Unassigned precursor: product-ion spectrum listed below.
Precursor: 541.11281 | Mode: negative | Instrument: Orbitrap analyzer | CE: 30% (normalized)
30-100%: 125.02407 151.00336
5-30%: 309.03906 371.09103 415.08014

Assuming [M-H]-, subtracting the adduct gives 541.11281 + 1.0073 = 542.1201 Da for the neutral.
The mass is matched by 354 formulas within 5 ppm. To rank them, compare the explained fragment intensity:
C29H17F3N4O4 -0.2 ppm, 100%
C27H14N10O4 +0.3 ppm, 100%
C31H23FO6S +0.3 ppm, 100%
C24H23N4O9P -0.3 ppm, 100%
C30H22O10 -2.2 ppm, 100%
Fragment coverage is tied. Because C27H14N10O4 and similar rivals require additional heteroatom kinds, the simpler C30H22O10 is chosen (-2.2 ppm; RDBE 20).
Interpreting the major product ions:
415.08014 C24H15O7-, loss of C6H6O3
371.09103 C23H15O5-, loss of C7H6O5
309.03906 C17H9O6-, loss of C13H12O4
151.00336 C7H3O4-, loss of C23H18O6
125.02407 C6H5O3-, loss of C24H16O7
Can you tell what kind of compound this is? Flavonoids / Biflavonoids and polyflavonoids
Best-documented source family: Thymelaeaceae
This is Chamaejasmine (C30H22O10): O=C1c2c(O)cc(O)cc2OC(c2ccc(O)cc2)C1C1C(=O)c2c(O)cc(O)cc2OC1c1ccc(O)cc1
